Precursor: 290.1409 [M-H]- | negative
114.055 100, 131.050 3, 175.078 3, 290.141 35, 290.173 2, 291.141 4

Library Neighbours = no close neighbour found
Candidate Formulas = C13H22FNO5 (-0.1 ppm), C16H21NO4 (+3.8 ppm), C10H22N5O3P (+7.4 ppm); 18 CHNOPSFCl formulas within 10 ppm
Formula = C16H21NO4
Fragments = 114.055 C5H8NO2-
Smiles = CCOc1ccc(CCC(=O)N2CCCC2C(=O)O)cc1
Instrument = Bruker timsTOF Pro 2
Collision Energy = 20 eV
Ccs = 184.3
